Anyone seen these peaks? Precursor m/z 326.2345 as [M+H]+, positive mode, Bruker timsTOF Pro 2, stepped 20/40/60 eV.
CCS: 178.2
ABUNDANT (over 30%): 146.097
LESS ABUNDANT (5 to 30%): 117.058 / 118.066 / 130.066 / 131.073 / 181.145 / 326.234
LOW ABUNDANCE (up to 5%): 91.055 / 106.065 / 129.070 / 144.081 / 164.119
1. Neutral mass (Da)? 325.2266
2. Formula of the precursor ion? C19H28N5+
3. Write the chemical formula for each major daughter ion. 181.145 C9H17N4+, 146.097 C10H12N+, 118.066 C8H8N+
4. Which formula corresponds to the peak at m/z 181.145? C9H17N4+
5. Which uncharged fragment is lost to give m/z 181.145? C10H11N
6. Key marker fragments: 91.055 = benzyl/tropylium
7. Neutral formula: C19H27N5
8. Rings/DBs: 9
9. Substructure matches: secondary amine, aniline nitrogen, benzene ring
10. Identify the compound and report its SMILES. CC(C)c1nnc2n1CC(NC1CCCNc3ccccc31)CC2
